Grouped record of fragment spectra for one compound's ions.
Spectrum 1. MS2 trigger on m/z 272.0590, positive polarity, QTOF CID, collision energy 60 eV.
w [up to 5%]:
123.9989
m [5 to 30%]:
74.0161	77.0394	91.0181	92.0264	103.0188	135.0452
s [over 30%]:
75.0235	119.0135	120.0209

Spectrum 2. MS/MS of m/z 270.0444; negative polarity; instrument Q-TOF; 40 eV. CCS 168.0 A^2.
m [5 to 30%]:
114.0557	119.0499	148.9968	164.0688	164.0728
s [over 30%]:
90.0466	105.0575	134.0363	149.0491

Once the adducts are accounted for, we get 271.0517 from 272.0590 as [M+H]+, 271.0517 from 270.0444 as [M-H]-.
1. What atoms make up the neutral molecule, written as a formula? C11H13NO5S
2. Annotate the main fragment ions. from the [M+H]+ precursor, 120.0209 C7H4O2+; 119.0135 C7H3O2+; 103.0188 C7H3O+; 75.0235 C6H3+; 74.0161 C6H2+
3. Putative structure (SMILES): c1cc(C(=O)OC)ccc1S(=O)(=O)CC(=O)NC
